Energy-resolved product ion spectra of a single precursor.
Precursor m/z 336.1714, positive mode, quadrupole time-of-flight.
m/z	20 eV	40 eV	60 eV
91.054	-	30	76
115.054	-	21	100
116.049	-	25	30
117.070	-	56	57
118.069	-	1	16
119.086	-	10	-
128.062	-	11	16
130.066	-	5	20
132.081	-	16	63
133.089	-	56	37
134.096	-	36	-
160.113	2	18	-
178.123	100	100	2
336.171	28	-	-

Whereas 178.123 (C11H16NO+) is the most intense fragment under gentle conditions, 115.054 (C9H7+) prevails under harsh ones.
{"adduct": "[M+H]+", "formula": "C20H21N3O2", "smiles": "CC1(c2ccccc2)CN(C(=O)NCc2cccc(C#N)c2)CCO1"}
